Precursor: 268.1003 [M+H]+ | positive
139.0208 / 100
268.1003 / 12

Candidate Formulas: C13H17NO3S (+0.4 ppm), C11H11F2N5O (-0.5 ppm), C11H19F2NS2 (+1.2 ppm), C13H15ClFN3 (-3.1 ppm), C14H10FN5 (+3.7 ppm); 10 CHNOPSFCl formulas within 5 ppm
Formula: C13H17NO3S
Precursor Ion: C13H18NO3S+
Fragments: 139.0208 C7H7OS+
Groups: carboxylic acid, amide, thiophene
Smiles: Cc1cc(C(=O)N(CC(=O)O)CC2CC2)c(C)s1
Name: 2-[N-(cyclopropylmethyl)-1-(2,5-dimethylthiophen-3-yl)formamido]acetic acid
Instrument: Orbitrap ID-X
Collision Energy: NCE 15
